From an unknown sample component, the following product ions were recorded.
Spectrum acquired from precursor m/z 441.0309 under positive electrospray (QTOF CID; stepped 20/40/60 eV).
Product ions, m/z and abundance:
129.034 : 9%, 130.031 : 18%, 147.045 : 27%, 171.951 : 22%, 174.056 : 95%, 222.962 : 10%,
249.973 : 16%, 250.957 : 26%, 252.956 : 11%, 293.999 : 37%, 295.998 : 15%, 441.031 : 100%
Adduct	[M+H]+
Formula	C18H13BrN6O3
Smiles	O=C(NCCN1C(=O)c2ccccc2C1=O)c1ccc(-n2cc(Br)cn2)nn1
